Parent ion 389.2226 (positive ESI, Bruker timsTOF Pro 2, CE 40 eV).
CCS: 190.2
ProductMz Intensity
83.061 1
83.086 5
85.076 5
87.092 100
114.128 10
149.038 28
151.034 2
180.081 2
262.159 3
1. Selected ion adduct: [M+H]+
2. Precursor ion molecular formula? C17H33N4O4S+
3. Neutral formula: C17H32N4O4S
4. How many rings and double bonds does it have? 4
5. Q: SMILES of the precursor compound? C1CC(NC(=O)N2CCN(S(=O)(=O)N(C)C3CCCCC3)CC2)CCO1
6. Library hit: 4-[cyclohexyl(methyl)sulfamoyl]-N-(oxan-4-yl)piperazine-1-carboxamide
